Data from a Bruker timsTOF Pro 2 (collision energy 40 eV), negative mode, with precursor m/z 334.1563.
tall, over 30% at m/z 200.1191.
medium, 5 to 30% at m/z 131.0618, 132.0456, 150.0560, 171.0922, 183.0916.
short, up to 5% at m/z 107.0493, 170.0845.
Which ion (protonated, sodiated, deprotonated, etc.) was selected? [M-H]-
Which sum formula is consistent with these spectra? C20H21N3O2
Suggested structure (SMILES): Cc1ccc(O)c(C(=O)N2CCCC(c3nc4ccccc4[nH]3)C2)c1
